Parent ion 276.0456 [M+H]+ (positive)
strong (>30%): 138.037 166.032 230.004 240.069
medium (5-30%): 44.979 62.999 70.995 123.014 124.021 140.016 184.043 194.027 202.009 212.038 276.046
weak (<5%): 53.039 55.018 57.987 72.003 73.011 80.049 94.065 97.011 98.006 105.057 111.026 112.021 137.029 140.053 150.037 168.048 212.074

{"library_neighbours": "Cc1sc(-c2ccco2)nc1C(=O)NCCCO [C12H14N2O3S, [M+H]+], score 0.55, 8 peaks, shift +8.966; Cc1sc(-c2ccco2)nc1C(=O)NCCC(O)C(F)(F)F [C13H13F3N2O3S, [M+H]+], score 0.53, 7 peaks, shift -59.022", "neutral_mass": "275.0383", "formula": "C11H14ClNO3S", "groups": "ester; thiazole", "smiles": "n1c(C)csc1C(C(=O)OCC)=C(O)C(C)Cl", "instrument": "Orbitrap ID-X, MSn scans merged into one pseudo-MS2", "collision_energy": "merged NCE 15/20/40/60"}
